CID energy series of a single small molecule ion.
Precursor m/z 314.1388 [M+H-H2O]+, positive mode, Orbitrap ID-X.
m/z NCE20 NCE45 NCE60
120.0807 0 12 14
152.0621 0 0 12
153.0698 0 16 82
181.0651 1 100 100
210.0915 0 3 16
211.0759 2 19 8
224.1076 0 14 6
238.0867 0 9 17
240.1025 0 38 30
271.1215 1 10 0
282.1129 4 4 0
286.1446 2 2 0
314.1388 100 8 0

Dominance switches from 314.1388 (C18H20NO4+) to 181.0651 (C13H9O+) across the collision energy range.
Fragments	271.1215 C16H17NO3+; 240.1025 C15H14NO2+; 238.0867 C15H12NO2+; 224.1076 C15H14NO+; 211.0759 C14H11O2+; 210.0915 C14H12NO+; 181.0651 C13H9O+; 120.0807 C8H10N+
Formula	C18H21NO5
Class	Tazettine-type amaryllidaceae alkaloids
Np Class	Alkaloids / Tyrosine alkaloids / Amarylidaceae alkaloids
Smiles	COC1C=CC23c4cc5c(cc4COC2(O)CN(C)C3C1)OCO5
Name	Tazettine
Main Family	Amaryllidaceae
